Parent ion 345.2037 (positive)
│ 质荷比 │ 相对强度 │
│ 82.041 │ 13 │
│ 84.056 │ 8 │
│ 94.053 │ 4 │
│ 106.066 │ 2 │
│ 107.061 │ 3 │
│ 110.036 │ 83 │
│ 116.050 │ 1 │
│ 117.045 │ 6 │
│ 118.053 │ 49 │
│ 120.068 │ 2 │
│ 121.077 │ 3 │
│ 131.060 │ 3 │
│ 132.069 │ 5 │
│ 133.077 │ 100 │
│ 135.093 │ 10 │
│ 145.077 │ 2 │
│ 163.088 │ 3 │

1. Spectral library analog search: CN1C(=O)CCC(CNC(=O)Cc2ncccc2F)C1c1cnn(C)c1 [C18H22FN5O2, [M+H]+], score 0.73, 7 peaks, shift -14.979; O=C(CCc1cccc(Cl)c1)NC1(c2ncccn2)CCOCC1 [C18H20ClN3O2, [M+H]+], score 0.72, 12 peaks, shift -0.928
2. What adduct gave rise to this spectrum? [M+H]+
3. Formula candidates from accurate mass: C17H24N6O2 (+1.0 ppm), C14H25FN6O3 (-2.3 ppm), C12H25ClN10 (+3.5 ppm); 36 CHNOPSFCl formulas within 10 ppm
4. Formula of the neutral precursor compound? C17H24N6O2
5. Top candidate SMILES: C1(NC(=O)Nc2ccnn2C(C)(C)C)(c2ncccn2)CCOCC1
6. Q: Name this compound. 3-(1-tert-butyl-1H-pyrazol-5-yl)-1-[4-(pyrimidin-2-yl)oxan-4-yl]urea
7. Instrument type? Bruker timsTOF Pro 2
8. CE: 60 eV
9. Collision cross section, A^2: 179.7
